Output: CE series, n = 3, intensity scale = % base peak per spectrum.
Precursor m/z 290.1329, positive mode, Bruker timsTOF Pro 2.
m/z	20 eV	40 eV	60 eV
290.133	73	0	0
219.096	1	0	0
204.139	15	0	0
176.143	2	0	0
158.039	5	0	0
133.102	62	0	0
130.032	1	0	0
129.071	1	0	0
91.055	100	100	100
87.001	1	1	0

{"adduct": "[M+H]+", "fragments": "204.139 C13H18NO+; 133.102 C10H13+; 91.055 C7H7+", "formula": "C15H19N3OS", "smiles": "CCC(Cc1ccccc1)N(CC)C(=O)c1cnns1", "name": "N-ethyl-N-(1-phenylbutan-2-yl)-1,2,3-thiadiazole-5-carboxamide"}
